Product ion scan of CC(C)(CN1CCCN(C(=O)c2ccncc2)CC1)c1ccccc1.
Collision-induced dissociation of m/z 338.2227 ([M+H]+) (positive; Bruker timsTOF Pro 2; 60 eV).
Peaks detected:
mz  relative abundance
65.0385  2
78.0342  13
80.0488  2
91.0543  100
105.0704  7
106.0290  32
161.0607  4
